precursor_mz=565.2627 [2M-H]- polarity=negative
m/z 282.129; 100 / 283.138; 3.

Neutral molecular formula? C13H21N3O2S
Instrument: Bruker timsTOF Pro 2
Collision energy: 20 eV
Collision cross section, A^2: 241.0
